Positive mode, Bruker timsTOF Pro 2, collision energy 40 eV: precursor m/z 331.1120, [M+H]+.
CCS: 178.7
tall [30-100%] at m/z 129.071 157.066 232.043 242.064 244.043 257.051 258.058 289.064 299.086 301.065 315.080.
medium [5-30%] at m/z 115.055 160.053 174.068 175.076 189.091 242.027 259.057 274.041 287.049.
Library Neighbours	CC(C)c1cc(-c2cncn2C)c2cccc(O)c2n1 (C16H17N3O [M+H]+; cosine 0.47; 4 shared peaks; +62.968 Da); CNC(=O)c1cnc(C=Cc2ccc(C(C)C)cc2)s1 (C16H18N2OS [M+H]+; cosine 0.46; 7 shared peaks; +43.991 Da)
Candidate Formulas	C14H25ClF2S2 (-2.1 ppm), C17H18N2O3S (+2.8 ppm), C11H20F2N2O5S (-4.2 ppm); 74 CHNOPSFCl formulas within 10 ppm
Formula	C17H18N2O3S
Fragments	315.080 C16H15N2O3S+; 301.065 C15H13N2O3S+; 289.064 C14H13N2O3S+
Smiles	C=CCc1cc(C=Cc2ncc(C(=O)NC)s2)cc(OC)c1O
